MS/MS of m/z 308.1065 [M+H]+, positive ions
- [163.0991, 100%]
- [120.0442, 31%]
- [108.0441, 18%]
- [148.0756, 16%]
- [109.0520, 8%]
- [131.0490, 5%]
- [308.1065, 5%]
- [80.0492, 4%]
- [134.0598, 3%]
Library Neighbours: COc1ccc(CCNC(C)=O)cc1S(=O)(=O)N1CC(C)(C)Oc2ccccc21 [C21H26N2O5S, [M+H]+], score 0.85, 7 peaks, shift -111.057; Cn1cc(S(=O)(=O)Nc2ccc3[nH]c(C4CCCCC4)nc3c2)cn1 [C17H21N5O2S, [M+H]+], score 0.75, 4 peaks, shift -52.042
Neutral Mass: 307.0991
Formula: C14H17N3O3S
Rdbe: 8
Smiles: CCC1CN(S(=O)(=O)c2cn(C)cn2)c2ccccc2O1
Instrument: Orbitrap ID-X
Collision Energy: NCE 20/30/60 merged
